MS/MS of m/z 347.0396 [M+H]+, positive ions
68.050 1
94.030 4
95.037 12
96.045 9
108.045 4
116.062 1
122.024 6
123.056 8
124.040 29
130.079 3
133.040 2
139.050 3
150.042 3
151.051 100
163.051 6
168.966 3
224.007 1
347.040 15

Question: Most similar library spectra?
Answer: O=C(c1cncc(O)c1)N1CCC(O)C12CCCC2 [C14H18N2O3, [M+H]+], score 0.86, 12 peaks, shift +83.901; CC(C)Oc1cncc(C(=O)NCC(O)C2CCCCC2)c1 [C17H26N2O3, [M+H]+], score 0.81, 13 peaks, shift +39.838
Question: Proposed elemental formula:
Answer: C16H15BrN2O2
Question: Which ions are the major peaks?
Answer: 151.051 C7H7N2O2+, 124.040 C6H6NO2+, 123.056 C6H7N2O+, 96.045 C5H6NO+, 95.037 C5H5NO+
Question: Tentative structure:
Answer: O=C(c1cncc(O)c1)N1CC(Cc2ccc(Br)cc2)C1
Question: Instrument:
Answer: Bruker timsTOF Pro 2
Question: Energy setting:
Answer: 40 eV
Question: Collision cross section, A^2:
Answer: 167.6
